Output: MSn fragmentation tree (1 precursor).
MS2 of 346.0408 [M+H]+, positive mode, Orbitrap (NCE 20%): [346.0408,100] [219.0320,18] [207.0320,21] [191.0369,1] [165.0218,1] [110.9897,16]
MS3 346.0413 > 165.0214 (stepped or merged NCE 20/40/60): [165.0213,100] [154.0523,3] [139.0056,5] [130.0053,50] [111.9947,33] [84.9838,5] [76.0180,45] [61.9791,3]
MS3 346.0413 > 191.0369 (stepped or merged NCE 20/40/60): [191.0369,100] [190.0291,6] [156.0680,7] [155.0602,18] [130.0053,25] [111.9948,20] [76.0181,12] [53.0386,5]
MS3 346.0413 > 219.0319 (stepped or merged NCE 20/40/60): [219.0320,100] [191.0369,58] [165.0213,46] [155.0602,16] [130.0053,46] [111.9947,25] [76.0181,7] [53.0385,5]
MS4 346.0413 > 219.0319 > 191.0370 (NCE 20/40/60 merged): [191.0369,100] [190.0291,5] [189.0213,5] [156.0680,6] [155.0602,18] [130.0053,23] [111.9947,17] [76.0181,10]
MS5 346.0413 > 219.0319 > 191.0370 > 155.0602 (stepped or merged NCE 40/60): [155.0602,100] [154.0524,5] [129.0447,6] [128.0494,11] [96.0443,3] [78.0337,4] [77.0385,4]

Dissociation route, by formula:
C16H13ClN3O2S+ -(C8H7NO2S)-> C8H6ClN2+
C16H13ClN3O2S+ -(C6H5NO2S)-> C10H8ClN2+
C16H13ClN3O2S+ -(C5H5NOS)-> C11H8ClN2O+ -(CO)-> C10H8ClN2+ -(ClH)-> C10H7N2+
{"formula": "C16H12ClN3O2S", "smiles": "O=C(c1ccsc1)N1CCc2nc3ccc(Cl)cn3c(=O)c2C1"}
